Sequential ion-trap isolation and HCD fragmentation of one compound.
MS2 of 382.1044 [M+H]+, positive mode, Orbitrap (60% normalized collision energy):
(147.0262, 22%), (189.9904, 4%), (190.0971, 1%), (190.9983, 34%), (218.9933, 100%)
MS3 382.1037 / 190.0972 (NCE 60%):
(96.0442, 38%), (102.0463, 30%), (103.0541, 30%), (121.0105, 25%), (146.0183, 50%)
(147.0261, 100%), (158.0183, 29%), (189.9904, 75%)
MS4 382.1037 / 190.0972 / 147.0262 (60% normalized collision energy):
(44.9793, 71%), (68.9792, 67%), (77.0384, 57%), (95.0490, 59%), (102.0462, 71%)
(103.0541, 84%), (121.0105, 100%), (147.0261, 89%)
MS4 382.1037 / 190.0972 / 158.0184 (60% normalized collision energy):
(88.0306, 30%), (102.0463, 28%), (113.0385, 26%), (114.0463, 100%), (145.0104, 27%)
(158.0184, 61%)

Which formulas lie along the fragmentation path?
C20H20N3OS2+, minus C10H8S2 gives C10H12N3O+
FORMULA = C20H19N3OS2
SMILES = O=C(c1cc2c(s1)-c1ccsc1CC2)N1CCN(c2ccccn2)CC1
